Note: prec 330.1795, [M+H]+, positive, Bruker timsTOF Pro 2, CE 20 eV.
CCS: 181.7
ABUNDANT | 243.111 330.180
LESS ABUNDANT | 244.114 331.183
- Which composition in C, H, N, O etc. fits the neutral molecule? C16H22F3N3O
- Fragment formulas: 243.111 C12H14F3N2+
- Structure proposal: CCNC(=O)CCN1CCN(c2cccc(C(F)(F)F)c2)CC1
- Title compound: N-ethyl-3-{4-[3-(trifluoromethyl)phenyl]piperazin-1-yl}propanamide
